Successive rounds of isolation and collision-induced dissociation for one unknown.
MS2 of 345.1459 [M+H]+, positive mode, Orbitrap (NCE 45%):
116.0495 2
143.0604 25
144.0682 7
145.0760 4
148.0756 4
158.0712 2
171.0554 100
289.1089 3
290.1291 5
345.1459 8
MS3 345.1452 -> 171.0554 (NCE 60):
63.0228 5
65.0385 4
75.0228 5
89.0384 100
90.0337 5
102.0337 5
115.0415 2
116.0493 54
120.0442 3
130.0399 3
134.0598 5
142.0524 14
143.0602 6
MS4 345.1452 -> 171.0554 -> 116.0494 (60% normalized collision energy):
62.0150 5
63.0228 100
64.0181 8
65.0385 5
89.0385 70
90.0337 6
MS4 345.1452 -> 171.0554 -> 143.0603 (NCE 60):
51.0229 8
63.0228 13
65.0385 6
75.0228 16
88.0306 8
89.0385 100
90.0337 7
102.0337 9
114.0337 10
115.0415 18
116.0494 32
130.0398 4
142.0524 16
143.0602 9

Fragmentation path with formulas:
C19H17N6O+ -(C9H10N4)-> C10H7N2O+ -(C2HNO)-> C8H6N+
C19H17N6O+ -(C9H10N4)-> C10H7N2O+ -(CO)-> C9H7N2+
formula	C19H16N6O
smiles	O=C(Nc1cccc(-c2n[nH]c(C)n2)c1)c1ccc(-n2ccnc2)cc1
